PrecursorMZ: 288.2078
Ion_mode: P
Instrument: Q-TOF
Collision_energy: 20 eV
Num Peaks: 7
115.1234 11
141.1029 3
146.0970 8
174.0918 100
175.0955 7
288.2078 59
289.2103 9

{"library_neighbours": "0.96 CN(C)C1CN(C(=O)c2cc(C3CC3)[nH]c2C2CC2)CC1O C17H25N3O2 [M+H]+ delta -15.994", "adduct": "[M+H]+", "formula": "C17H25N3O", "precursor_ion": "C17H26N3O+", "fragments": "174.0918 C11H12NO+, 146.0970 C10H12N+, 115.1234 C6H15N2+", "smiles": "CN1CCC(CNC(=O)c2cc(C3CC3)[nH]c2C2CC2)C1"}
